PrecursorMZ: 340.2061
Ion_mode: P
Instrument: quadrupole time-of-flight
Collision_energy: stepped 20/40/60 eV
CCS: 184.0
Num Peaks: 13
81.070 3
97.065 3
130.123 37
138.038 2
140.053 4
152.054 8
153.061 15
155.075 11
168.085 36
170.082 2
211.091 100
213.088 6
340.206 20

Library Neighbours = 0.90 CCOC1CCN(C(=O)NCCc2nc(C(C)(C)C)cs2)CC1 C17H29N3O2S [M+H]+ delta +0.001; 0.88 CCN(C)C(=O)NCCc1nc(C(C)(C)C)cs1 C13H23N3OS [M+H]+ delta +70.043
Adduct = [M+H]+
Neutral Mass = 339.1980
Candidate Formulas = C17H29N3O2S (+2.3 ppm), C16H34ClNO2S (-3.1 ppm), C13H29N3O7 (-5.1 ppm); 28 CHNOPSFCl formulas within 10 ppm
Formula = C17H29N3O2S
Smiles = CN(CC1CCCCO1)C(=O)NCCc1nc(C(C)(C)C)cs1
